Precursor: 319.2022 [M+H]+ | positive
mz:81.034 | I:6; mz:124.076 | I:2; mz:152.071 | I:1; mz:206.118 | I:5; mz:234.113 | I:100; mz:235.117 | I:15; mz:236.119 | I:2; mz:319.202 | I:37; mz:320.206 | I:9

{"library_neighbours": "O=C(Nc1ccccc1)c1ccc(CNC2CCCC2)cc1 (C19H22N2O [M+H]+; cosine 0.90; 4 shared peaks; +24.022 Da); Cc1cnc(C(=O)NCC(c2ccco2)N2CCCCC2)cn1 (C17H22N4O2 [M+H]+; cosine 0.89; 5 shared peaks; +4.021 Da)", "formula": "C18H26N2O3", "rdbe": "7", "smiles": "O=C(c1ccc(CN2CCCCC2)o1)N1CCOC2CCCC21", "name": "rac-1-({5-[(4aR,7aS)-octahydrocyclopenta[b][1,4]oxazine-4-carbonyl]furan-2-yl}methyl)piperidine", "instrument": "Bruker timsTOF Pro 2", "collision_energy": "20 eV", "ccs": "184.0"}
